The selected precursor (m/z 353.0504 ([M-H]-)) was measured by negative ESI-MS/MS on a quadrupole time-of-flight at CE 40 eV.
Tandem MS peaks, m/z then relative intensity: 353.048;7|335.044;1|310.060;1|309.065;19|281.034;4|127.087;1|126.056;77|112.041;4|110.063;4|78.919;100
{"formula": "C15H19BrN2O3", "fragments": "309.065 C14H18BrN2O-; 281.034 C12H14BrN2O-; 126.056 C6H8NO2-; 112.041 C5H6NO2-; 110.063 C6H8NO-; 78.919 Br-", "neutral_losses": "CO2 (carbon dioxide) to 309.065", "diagnostic_ions": "78.919 = bromide", "smiles": "CC(NC(=O)CN1CCCC1C(=O)O)c1ccc(Br)cc1"}
